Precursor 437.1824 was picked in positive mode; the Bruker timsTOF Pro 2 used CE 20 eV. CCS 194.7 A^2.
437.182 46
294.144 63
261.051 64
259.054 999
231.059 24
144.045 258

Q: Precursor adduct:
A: [M+H]+
Q: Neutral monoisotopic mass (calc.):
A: 436.1745
Q: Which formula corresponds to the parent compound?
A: C21H26F2N4O2S
Q: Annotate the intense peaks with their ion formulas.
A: 294.144 C12H22F2N3OS+
Q: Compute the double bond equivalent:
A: 10
Q: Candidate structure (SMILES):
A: CN(CC(F)F)C1CCN(C(=O)C2CSCN2C(=O)c2c[nH]c3ccccc23)CC1
Q: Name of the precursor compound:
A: N-(2,2-difluoroethyl)-1-[3-(1H-indole-3-carbonyl)-1,3-thiazolidine-4-carbonyl]-N-methylpiperidin-4-amine
